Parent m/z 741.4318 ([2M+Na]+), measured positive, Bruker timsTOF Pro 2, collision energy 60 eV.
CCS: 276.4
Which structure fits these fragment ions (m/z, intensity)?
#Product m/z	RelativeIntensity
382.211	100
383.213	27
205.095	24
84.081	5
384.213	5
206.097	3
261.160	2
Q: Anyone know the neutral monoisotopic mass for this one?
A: 359.2209
Q: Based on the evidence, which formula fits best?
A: C20H29N3O3
Q: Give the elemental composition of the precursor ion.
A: C40H58N6NaO6+
Q: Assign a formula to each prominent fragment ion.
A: 382.211 C20H29N3NaO3+, 205.095 C9H14N2NaO2+, 84.081 C5H10N+
Q: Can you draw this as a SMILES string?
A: CNC(=O)C1CCC(NC(=O)N2CCC(c3ccc(OC)cc3)C2)CC1
